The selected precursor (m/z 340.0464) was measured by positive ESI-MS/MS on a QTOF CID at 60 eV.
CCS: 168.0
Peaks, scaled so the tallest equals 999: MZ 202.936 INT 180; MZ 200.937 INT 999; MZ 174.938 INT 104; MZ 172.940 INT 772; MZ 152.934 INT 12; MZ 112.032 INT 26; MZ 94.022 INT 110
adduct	[M+H]+
formula	C14H15BrFN3O
rdbe	8
groups	amide; benzene ring; imidazole; aryl fluoride; aryl bromide
smiles	CC(CNC(=O)c1cc(F)ccc1Br)Cn1ccnc1
